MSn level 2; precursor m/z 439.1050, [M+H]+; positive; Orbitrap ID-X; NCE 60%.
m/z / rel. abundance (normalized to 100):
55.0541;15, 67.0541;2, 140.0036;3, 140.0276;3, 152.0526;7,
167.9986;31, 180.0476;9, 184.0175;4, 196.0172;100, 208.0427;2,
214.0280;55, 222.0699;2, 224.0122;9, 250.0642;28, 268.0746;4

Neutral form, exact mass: 438.0973
Determine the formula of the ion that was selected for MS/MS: C19H18F3N4O3S+
Product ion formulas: 250.0642 C11H12N3O2S+, 224.0122 C8H6N3O3S+, 196.0172 C7H6N3O2S+, 184.0175 C6H6N3O2S+, 167.9986 C6H4N2O2S+, 140.0036 C5H4N2OS+, 55.0541 C4H7+
Which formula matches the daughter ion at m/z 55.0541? C4H7+
For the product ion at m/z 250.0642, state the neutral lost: C8H6F3NO
Predicted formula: C19H17F3N4O3S
Determine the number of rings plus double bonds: 12
Which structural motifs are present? amide; lactam; thioether; benzene ring; trifluoromethyl
Structure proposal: O=C(Cn1ncc2c(c1=O)N(CC1CC1)C(=O)CS2)Nc1ccccc1C(F)(F)F
